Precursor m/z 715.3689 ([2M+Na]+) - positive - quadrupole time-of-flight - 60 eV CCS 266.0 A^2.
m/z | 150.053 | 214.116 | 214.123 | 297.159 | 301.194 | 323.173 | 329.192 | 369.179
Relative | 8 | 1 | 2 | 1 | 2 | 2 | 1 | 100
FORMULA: C19H26N2O4
SMILES: O=C(CN1CCCC1C(=O)O)NCC1(c2ccccc2)CCOCC1
